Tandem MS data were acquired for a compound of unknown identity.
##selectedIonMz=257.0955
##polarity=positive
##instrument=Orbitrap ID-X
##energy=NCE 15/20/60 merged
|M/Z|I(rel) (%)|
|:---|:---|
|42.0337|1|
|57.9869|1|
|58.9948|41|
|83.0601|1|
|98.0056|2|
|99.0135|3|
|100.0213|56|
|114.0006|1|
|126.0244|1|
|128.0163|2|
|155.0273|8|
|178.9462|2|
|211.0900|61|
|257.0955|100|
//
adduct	[M+H]+
formula	C11H16N2O3S
smiles	C(C)(C)CC(NC(=O)c1cnc(C)s1)C(=O)O
